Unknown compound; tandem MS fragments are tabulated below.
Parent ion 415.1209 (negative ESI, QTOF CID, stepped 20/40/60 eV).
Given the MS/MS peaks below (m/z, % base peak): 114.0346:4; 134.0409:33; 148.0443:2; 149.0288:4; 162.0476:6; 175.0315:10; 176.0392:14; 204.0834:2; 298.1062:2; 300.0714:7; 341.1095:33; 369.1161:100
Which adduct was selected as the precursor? [M+HCOO]-
Looking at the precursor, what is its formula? C20H17F2N4O4-
Which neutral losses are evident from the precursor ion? CH2O2 (formic acid from the adduct) to 369.1161
Formula: C19H16F2N4O2
RDBE: 13
Compound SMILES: O=C(NC1CCCOc2cc(F)ccc21)c1cn(-c2ccc(F)cc2)nn1
